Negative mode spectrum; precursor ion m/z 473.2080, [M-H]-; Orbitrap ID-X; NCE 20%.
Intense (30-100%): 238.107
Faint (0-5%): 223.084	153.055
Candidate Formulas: C28H30N2O5 (-0.4 ppm), C29H31FN2OS (+2.5 ppm), C25H31FN2O6 (-2.8 ppm), C25H37ClF2O2S (-3.8 ppm), C18H40Cl2N6S2 (+4.2 ppm); 105 CHNOPSFCl formulas within 5 ppm
Formula: C28H30N2O5
Smiles: CCN(C(=O)c1cc(OC)c(OC)c(OC)c1)C(c1ccc(OC)cc1)c1c[nH]c2ccccc12
